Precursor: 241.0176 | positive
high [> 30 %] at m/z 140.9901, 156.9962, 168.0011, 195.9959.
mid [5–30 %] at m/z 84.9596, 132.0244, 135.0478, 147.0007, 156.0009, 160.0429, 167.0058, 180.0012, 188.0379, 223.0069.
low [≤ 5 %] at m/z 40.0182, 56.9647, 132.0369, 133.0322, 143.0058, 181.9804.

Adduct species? [M+H]+. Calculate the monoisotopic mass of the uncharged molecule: 240.0102. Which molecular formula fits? C10H6ClFN2O2. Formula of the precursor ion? C10H7ClFN2O2+. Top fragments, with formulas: 223.0069 C10H5ClFN2O+, 188.0379 C10H5FN2O+, 180.0012 C9H4ClFN+, 160.0429 C9H5FN2+. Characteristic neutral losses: H2O (water) to 223.0069. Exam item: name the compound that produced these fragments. 3-(3-chloro-4-fluorophenyl)-1H-pyrazole-4-carboxylic acid. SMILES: O=C(O)c1cn[nH]c1-c1ccc(F)c(Cl)c1. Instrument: Orbitrap ID-X. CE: 60% (normalized).
